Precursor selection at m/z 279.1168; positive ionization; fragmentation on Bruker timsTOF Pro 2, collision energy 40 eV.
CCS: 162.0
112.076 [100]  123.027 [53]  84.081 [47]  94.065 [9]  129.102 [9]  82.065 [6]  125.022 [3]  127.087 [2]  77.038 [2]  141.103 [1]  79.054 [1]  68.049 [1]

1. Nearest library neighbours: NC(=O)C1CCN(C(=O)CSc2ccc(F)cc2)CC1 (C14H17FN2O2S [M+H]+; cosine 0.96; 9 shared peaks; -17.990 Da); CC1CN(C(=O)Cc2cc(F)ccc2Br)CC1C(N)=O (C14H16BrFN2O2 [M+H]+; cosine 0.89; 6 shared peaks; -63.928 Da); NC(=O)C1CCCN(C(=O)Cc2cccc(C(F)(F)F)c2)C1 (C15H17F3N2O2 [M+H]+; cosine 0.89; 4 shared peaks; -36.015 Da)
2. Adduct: [M+H]+
3. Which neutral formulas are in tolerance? C22H14 (-0.1 ppm), C14H18N2O2S (+2.2 ppm), C19H15FO (-4.2 ppm), C11H16F2N2O4 (+6.1 ppm), C6H14F4N6O2 (-6.9 ppm); 28 CHNOPSFCl formulas within 10 ppm
4. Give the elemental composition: C14H18N2O2S
5. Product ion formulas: 129.102 C6H13N2O+; 123.027 C7H7S+; 112.076 C6H10NO+; 94.065 C6H8N+; 84.081 C5H10N+
6. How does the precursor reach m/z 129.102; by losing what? C8H6OS
7. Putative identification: 1-[2-(phenylsulfanyl)acetyl]piperidine-4-carboxamide
8. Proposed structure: NC(=O)C1CCN(C(=O)CSc2ccccc2)CC1
